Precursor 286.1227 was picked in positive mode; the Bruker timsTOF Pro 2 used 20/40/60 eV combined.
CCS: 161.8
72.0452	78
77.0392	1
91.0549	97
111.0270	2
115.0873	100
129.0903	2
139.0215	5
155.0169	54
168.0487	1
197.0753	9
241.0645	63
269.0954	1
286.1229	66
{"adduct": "[M+H]+", "neutral_mass": "285.1147", "candidate_formulas": "C12H19N3O3S (+2.5 ppm), C10H24NO4PS (-3.3 ppm), C7H20ClN7OS (+5.5 ppm), C10H16FN7S (-6.2 ppm); 28 CHNOPSFCl formulas within 10 ppm", "formula": "C12H19N3O3S", "neutral_losses": "C2H7N (dimethylamine or ethylamine) to 241.0645", "smiles": "Cc1ccccc1S(=O)(=O)NCCNC(=O)N(C)C"}
